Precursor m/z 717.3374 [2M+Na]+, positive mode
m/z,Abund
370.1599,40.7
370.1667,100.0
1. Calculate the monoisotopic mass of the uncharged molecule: 347.1746
2. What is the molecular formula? C20H21N5O
3. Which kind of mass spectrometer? Bruker timsTOF Pro 2
4. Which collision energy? 40 eV
5. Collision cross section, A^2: 274.9
